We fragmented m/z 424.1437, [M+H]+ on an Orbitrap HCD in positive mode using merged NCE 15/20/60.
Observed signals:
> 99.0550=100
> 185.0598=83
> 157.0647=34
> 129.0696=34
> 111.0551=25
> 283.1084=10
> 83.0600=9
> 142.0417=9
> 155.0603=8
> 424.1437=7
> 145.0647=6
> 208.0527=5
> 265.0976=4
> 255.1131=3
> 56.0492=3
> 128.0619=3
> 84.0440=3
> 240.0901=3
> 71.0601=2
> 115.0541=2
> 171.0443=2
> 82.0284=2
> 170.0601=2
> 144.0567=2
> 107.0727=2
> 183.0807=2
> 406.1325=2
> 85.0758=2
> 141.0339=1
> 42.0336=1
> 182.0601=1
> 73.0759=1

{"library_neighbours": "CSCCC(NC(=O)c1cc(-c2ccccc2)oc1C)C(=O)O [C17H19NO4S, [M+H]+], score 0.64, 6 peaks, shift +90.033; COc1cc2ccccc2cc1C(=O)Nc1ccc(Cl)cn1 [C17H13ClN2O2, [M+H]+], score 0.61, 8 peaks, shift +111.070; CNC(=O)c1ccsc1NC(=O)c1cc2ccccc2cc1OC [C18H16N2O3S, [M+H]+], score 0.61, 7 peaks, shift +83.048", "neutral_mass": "423.1350", "formula": "C23H22ClN3O3", "fragments": "185.0598 C12H9O2+, 157.0647 C11H9O+, 99.0550 C4H7N2O+", "smiles": "CC(CC(=O)Nc1cccc(Cl)c1C)=NNC(=O)COc1ccc2ccccc2c1"}
